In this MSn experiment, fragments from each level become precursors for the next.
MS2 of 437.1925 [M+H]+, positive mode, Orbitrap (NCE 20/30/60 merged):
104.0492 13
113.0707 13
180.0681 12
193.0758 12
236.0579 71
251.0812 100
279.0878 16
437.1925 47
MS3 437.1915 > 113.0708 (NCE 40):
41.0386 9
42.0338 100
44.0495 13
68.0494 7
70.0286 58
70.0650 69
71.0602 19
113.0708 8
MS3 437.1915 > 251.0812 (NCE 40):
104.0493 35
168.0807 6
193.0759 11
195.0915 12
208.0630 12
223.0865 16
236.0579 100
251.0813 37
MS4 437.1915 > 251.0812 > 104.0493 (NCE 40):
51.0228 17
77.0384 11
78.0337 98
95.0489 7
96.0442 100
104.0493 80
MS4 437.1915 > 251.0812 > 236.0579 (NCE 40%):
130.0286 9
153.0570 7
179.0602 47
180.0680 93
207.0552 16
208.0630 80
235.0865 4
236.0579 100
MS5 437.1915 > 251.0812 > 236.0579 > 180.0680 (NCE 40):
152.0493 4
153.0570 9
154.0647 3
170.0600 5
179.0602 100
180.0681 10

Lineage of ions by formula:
C22H25N6O4+ -(C17H16N4O3)-> C5H9N2O+
{"formula": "C22H24N6O4", "smiles": "CCOC(=O)N1CCN(C(=O)c2nnn(-c3ccccc3OC)c2-c2ccccn2)CC1"}
